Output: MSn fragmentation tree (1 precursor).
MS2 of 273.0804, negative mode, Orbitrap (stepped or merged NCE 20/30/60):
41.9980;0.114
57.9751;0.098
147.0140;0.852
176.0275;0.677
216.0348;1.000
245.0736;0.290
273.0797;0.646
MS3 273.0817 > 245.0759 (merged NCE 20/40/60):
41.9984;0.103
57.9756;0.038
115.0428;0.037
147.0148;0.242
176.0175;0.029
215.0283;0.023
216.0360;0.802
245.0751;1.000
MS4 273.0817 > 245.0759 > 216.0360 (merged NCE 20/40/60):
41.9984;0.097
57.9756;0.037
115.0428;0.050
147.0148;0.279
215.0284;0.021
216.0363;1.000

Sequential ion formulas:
C13H13N4OS- -(N2)-> C13H13N2OS- -(C2H5)-> C11H8N2OS-
ADDUCT	[M-H]-
FORMULA	C13H14N4OS
SMILES	O=C(Nc1snnc1-c1ccccc1)C1CCCN1
